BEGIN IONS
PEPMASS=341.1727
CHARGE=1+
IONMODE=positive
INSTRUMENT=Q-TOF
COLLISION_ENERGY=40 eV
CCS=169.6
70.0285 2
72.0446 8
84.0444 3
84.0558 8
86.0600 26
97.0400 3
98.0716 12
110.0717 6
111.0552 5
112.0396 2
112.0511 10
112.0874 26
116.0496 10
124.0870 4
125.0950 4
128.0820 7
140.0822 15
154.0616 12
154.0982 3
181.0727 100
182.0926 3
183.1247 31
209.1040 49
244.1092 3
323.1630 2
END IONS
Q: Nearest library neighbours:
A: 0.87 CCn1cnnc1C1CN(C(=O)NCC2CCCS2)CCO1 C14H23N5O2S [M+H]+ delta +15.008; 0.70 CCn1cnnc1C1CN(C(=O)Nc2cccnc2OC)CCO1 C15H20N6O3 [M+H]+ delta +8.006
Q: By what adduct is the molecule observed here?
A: [M+H]+
Q: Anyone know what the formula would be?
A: C17H20N6O2
Q: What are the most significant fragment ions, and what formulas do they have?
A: 209.1040 C9H13N4O2+, 183.1247 C8H15N4O+, 181.0727 C7H9N4O2+
Q: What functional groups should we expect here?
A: nitrile, urea, benzene ring, morpholine
Q: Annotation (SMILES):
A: c1c(C#N)cccc1CNC(=O)N1CCOC(c2nncn2CC)C1
